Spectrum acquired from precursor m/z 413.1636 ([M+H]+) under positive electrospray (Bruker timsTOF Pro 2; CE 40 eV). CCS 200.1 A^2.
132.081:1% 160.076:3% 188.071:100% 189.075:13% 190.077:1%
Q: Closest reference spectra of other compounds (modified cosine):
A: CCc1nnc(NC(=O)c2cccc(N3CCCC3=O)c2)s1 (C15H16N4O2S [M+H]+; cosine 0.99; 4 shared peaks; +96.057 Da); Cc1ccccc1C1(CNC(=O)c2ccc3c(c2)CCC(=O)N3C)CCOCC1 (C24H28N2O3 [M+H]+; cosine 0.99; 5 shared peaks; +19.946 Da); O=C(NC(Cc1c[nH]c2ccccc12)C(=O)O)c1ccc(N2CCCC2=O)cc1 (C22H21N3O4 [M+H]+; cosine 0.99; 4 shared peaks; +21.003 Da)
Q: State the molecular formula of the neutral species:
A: C23H25ClN2O3
Q: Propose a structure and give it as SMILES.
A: c1(C(=O)NCC2(c3ccccc3Cl)CCOCC2)ccc2c(c1)CCC(=O)N2C
